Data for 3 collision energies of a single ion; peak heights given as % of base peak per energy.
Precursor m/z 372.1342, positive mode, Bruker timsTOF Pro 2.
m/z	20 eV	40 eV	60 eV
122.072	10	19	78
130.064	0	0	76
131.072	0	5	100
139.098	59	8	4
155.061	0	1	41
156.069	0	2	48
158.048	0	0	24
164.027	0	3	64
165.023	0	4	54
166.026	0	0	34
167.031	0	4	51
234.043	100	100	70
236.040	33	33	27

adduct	[M+H]+
fragments	234.043 C11H9ClN3O+; 156.069 C10H8N2+; 155.061 C10H7N2+; 139.098 C6H11N4+; 122.072 C6H8N3+
formula	C17H18ClN7O
smiles	Cc1cc(NC(=O)NCCNc2cnccn2)nn1-c1ccccc1Cl
